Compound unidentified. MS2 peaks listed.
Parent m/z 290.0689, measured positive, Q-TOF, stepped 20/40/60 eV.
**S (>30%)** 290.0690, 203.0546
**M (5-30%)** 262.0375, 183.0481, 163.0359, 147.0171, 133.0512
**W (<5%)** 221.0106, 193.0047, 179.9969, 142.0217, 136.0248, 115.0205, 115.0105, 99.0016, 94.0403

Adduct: [M+H]+
Fragments: 262.0375 C8H7F3N5S+; 147.0171 C5H2F3N2+
Formula: C10H10F3N5S
Smiles: CCn1c(C)nnc1Sc1nccc(C(F)(F)F)n1
